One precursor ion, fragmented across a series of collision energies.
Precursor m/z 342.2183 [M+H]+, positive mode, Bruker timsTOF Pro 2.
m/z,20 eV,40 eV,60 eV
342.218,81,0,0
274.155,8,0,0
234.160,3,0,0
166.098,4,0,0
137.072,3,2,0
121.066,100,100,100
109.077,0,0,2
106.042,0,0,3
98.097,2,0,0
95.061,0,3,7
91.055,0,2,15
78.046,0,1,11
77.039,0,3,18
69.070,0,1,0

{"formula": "C20H27N3O2", "smiles": "COc1ccc(CN(C(=O)CCc2cnn(C)c2)C(C)C2CC2)cc1"}
